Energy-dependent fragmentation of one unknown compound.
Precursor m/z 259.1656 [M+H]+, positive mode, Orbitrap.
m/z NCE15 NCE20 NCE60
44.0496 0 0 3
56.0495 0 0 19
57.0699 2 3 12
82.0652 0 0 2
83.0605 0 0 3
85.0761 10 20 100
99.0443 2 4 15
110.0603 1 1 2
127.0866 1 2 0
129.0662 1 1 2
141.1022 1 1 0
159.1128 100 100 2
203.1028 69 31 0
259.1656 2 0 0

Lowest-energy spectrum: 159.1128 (C7H15N2O2+) on top. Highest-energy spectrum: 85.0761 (C4H9N2+) on top.
Major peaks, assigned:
203.1028 C8H15N2O4+; 159.1128 C7H15N2O2+; 99.0443 C5H7O2+; 85.0761 C4H9N2+; 57.0699 C4H9+; 56.0495 C3H6N+
Candidate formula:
C12H22N2O4
Putative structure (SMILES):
COC(=O)CC1CNCCN1C(=O)OC(C)(C)C
